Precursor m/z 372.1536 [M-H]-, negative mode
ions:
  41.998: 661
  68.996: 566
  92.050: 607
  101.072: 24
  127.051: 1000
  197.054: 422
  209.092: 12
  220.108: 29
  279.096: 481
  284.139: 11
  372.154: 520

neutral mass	373.1613
formula	C17H22F3N3O3
diagnostic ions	41.998 = cyanate
groups	amide; alcohol; pyridine; piperidine; trifluoromethyl
smiles	CC(C)(NC(=O)C(F)(F)F)C(=O)N1CCC(O)(Cc2ccccn2)CC1
instrument	Orbitrap ID-X, MSn scans merged into one pseudo-MS2
collision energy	NCE 20/30/40/60 merged
